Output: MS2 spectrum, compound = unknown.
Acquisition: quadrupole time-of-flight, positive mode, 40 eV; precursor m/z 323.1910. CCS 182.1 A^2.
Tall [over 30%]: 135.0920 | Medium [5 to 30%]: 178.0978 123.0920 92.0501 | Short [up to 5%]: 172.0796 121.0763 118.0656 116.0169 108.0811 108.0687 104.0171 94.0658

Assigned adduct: [M+H]+. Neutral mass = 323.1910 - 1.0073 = 322.1837 Da.
Formula: C16H26N4OS, +3.1 ppm, RDBE 6 (one of 24 candidates at 10 ppm).
Annotated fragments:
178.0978 C9H12N3O+, loss of C7H15NS
135.0920 C8H11N2+, loss of C8H16N2OS
123.0920 C7H11N2+, loss of C9H16N2OS
116.0169 C4H6NOS+, loss of C12H21N3
92.0501 C6H6N+, loss of C10H21N3OS
Formula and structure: C16H26N4OS; CC(C)C1CN(C(=O)NCc2cccnc2N(C)C)CCS1
Positional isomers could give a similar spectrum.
